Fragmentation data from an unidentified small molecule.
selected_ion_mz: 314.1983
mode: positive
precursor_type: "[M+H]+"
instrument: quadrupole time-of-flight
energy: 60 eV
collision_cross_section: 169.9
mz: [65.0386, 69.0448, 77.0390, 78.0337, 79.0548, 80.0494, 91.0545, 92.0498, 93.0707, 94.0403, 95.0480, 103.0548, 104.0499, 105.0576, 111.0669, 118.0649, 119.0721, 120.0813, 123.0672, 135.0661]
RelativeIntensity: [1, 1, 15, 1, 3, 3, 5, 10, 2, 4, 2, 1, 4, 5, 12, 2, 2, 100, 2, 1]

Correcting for [M+H]+, the parent compound comes out at 314.1983 - 1.0073 = 313.1910 Da.
With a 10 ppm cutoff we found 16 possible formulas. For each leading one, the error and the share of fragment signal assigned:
C14H24FN5O2 -1.2 ppm, 99%
C17H23N5O +2.4 ppm, 99%
C15H28N3O2P -2.8 ppm, 90%
C14H27N5OS -8.3 ppm, 99%
Tied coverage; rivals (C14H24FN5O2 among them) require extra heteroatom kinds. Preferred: C17H23N5O, +2.4 ppm, RDBE 9.
Main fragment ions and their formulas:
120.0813 C8H10N+, loss of C9H14N4O
111.0669 C4H7N4+, loss of C13H17NO
105.0576 C7H7N+, loss of C10H17N4O
104.0499 C7H6N+, loss of C10H18N4O
92.0498 C6H6N+, loss of C11H18N4O
91.0545 C7H7+, loss of C10H17N5O
77.0390 C6H5+, loss of C11H19N5O
Pretty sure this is Cc1ccc(CCNc2nccc(NC3CCCOC3)n2)cn1 - formula checks out as C17H23N5O.
